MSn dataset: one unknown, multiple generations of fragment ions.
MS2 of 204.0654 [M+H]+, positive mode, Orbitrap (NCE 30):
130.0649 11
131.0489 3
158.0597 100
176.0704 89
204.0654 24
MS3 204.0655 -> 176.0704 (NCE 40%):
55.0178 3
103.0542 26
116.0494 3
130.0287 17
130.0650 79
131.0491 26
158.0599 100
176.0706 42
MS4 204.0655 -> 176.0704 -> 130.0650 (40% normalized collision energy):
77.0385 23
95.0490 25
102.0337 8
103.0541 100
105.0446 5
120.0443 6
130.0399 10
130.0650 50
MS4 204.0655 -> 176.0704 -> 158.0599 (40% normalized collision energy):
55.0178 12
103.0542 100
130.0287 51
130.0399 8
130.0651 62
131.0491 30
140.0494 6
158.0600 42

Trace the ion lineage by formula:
C11H10NO3+ -(CO)-> C10H10NO2+ -(CH2O2)-> C9H8N+
C11H10NO3+ -(CO)-> C10H10NO2+ -(H2O)-> C10H8NO+
- what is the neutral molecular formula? C11H9NO3
- Suggested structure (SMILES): Cc1c(C(=O)O)[nH]c(=O)c2ccccc12
